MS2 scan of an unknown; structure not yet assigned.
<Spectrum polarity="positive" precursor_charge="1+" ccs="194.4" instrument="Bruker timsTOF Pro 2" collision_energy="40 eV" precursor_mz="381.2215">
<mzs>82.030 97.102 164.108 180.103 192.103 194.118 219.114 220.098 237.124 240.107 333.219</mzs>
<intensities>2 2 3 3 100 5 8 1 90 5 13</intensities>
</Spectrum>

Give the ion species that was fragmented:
[M+H]+
Chemical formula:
C20H32N2O3S
Q: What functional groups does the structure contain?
amide, imide, thioether
Putative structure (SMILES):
CSCCC(C(=O)NC1CCCCCC1)N1C(=O)C2CCCCC2C1=O
